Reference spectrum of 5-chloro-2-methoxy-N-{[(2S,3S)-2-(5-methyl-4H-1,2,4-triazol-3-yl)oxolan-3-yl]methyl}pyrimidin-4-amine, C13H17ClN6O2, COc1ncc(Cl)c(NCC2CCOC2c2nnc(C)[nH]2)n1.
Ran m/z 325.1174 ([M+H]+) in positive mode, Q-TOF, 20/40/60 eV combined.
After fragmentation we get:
strong (>30%): 136.0875 [C7H10N3+] 166.0981 [C8H12N3O+] 325.1180 [C13H18ClN6O2+]
medium (5-30%): 83.0501 [C5H7O+] 112.0513 [C4H6N3O+] 143.0013 [C5H4ClN2O+] 148.0875 [C8H10N3+] 154.0980 [C7H12N3O+] 160.0277 [C5H7ClN3O+] 172.0279 [C6H7ClN3O+] 180.1137 [C9H14N3O+]
CCS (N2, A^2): 171.6
